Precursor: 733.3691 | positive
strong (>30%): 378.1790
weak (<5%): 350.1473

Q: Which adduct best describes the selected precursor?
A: [2M+Na]+
Q: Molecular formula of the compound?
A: C20H25N3O3
Q: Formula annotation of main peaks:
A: 378.1790 C20H25N3NaO3+
Q: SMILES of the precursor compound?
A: CCc1nnc(C23CCC2CCN3C(=O)CCc2cccc(OC)c2)o1
Q: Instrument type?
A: Bruker timsTOF Pro 2
Q: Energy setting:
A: stepped 20/40/60 eV
Q: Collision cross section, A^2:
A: 264.0
